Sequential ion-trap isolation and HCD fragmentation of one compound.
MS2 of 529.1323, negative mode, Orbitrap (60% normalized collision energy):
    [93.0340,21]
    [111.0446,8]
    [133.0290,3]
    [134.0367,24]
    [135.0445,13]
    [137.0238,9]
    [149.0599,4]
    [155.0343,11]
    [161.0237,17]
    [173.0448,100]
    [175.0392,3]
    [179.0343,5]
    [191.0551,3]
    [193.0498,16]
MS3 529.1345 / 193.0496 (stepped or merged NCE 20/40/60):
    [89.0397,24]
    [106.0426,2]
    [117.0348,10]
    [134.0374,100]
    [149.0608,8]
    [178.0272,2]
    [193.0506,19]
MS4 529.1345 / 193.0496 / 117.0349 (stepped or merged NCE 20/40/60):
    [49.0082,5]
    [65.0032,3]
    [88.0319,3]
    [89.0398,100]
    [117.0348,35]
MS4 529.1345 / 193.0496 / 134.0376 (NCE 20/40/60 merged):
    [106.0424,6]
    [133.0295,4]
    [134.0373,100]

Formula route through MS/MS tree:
C26H25O12-, minus C16H16O8 gives C10H9O4-, minus C2H4O3 gives C8H5O-
C26H25O12-, minus C16H16O8 gives C10H9O4-, minus C2H3O2 gives C8H6O2-
Q: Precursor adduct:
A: [M-H]-
Q: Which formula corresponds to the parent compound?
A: C26H26O12
Q: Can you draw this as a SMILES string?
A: c1cc(C=CC(=O)OC2CC(O)(C(=O)O)CC(O)C2OC(=O)C=Cc2ccc(O)c(O)c2)cc(OC)c1O
Q: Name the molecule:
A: 4-Caffeoyl-5-feruloylquinic acid
Q: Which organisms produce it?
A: Coffea canephora
